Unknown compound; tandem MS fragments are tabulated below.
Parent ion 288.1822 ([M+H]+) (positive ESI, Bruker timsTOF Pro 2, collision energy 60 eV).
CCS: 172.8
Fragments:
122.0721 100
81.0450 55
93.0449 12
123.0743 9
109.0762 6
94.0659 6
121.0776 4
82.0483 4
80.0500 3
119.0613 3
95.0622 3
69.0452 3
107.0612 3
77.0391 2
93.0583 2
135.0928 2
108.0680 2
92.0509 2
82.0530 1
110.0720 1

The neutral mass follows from [M+H]+ as 288.1822 - 1.0073 = 287.1749 Da.
10 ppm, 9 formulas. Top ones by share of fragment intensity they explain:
C15H21N5O +1.1 ppm, 94%
C12H22FN5O2 -2.9 ppm, 93%
C13H26N3O2P -4.7 ppm, 93%
C14H26ClN3O -5.3 ppm, 37%
C9H23F2N5O3 -6.9 ppm, 11%
The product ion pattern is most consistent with C15H21N5O (mass error +1.1 ppm, RDBE 8).
Main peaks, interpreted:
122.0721 C6H8N3+, loss of C9H14N2O
121.0776 C7H9N2+, loss of C8H13N3O
119.0613 C7H7N2+, loss of C8H15N3O
109.0762 C6H9N2+, loss of C9H13N3O
94.0659 C6H8N+, loss of C9H14N4O
93.0449 C5H5N2+, loss of C10H17N3O
81.0450 C4H5N2+, loss of C11H17N3O
80.0500 C5H6N+, loss of C10H16N4O
It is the C15H21N5O compound drawn as CCn1cc(C2OCCC2CNc2ccnc(C)n2)cn1.
